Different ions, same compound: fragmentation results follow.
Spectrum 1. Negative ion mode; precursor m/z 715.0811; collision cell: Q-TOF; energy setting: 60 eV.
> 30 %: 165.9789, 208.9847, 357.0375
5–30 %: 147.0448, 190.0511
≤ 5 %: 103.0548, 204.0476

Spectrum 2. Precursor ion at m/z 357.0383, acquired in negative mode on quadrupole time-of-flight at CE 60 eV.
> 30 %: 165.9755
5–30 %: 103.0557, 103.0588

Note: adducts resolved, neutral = 358.0442 from 715.0811 as [2M-H]-; 358.0456 from 357.0383 as [M-H]-.
- Based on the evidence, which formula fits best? C17H14N2O3S2
- Major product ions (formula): from the [2M-H]- precursor, 357.0375 C17H13N2O3S2-, 208.9847 C8H5N2OS2-, 190.0511 C10H8NO3-, 165.9789 C7H4NS2-, 147.0448 C9H7O2-
- Proposed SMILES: O=C(O)CC(NC(=O)c1cnc(-c2ccsc2)s1)c1ccccc1
- Name: 3-phenyl-3-{[2-(thiophen-3-yl)-1,3-thiazol-5-yl]formamido}propanoic acid
